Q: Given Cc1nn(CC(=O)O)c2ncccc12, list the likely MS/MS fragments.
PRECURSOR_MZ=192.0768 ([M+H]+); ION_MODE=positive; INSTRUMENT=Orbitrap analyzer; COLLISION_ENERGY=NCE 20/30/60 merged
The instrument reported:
• peak_mz 65.0382, I 114
• peak_mz 92.0491, I 151
• peak_mz 110.0597, I 95
• peak_mz 117.0569, I 67
• peak_mz 118.0521, I 68
• peak_mz 119.0600, I 66
• peak_mz 146.0710, I 1000
• peak_mz 192.0768, I 221
